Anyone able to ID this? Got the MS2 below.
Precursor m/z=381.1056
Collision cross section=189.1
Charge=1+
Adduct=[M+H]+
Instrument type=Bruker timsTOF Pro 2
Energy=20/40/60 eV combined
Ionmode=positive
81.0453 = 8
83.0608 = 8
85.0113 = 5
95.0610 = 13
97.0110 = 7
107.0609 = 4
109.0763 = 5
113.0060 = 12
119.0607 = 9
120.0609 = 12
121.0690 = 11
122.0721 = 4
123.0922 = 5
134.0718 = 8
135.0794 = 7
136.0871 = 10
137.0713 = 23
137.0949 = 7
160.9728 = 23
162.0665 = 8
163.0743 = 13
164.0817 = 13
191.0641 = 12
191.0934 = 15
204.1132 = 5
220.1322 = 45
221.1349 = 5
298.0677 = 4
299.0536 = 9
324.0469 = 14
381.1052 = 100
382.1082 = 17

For [M+H]+ the neutral molecule weighs 381.1056 - 1.0073 = 380.0983.
Against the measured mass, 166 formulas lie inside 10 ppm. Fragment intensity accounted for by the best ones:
C14H14F2N8OS +1.0 ppm, 83%
C13H21FN4O4S2 -1.3 ppm, 91%
C16H20N4O3S2 +1.7 ppm, 95%
C11H15F3N8O2S -2.0 ppm, 81%
Top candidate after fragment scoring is C16H20N4O3S2 at +1.7 ppm with RDBE 9.
Top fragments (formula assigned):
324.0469 C13H14N3O3S2+, loss of C3H7N
191.0934 C9H11N4O+, loss of C7H10O2S2
164.0817 C8H10N3O+, loss of C8H11NO2S2
160.9728 C5H5O2S2+, loss of C11H16N4O
137.0713 C7H9N2O+, loss of C9H12N2O2S2
Bond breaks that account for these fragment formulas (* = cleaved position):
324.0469 *C(=O)CC(NS(=O)(=O)c1cc(C)cs1)C(*)c1ccnn1C
164.0817 *C1CC(=O)N(*)C1c1ccnn1C
160.9728 *S(=O)(=O)c1cc(C)cs1
137.0713 *NC1CC(=O)N(C2CC2)C1*
Annotated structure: N-[(2R,3R)-1-cyclopropyl-2-(1-methyl-1H-pyrazol-5-yl)-5-oxopyrrolidin-3-yl]-4-methylthiophene-2-sulfonamide (C16H20N4O3S2), Cc1csc(S(=O)(=O)NC2CC(=O)N(C3CC3)C2c2ccnn2C)c1
